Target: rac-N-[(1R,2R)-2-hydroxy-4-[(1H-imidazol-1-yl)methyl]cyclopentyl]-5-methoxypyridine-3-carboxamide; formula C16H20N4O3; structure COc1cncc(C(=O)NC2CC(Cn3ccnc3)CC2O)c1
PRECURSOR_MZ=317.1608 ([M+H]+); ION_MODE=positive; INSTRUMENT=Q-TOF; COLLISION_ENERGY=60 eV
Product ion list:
# mass/charge  Rel. Int.  label
69.0451  0.070  C3H5N2+
77.0390  0.076  C6H5+
78.0340  0.121  C5H4N+
79.0551  0.032  C6H7+
93.0213  0.441
95.0366  0.098
108.0447  1.000  C6H6NO+
110.0603  0.127  C6H8NO+
136.0397  0.064  C7H6NO2+
153.0661  0.048  C7H9N2O2+
CCS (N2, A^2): 182.8
